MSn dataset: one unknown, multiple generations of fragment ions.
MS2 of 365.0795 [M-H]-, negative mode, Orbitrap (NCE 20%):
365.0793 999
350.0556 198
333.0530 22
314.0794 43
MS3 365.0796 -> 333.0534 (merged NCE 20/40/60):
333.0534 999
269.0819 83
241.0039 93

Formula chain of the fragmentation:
C19H14ClN4O2- -(CH4O)-> C18H10ClN4O-
FORMULA	C19H15ClN4O2
SMILES	COc1c(Cl)cc2c([nH]c3cnccc32)c1NC(=O)c1cccnc1C
